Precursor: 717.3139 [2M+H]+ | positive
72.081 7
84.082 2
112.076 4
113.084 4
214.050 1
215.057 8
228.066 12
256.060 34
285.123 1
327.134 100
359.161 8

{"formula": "C19H22N2O5", "smiles": "c1ccc(NC(=O)c2ccc(COC)o2)cc1OCC(=O)N1CCCC1", "instrument": "Bruker timsTOF Pro 2", "collision_energy": "40 eV", "ccs": "254.6"}
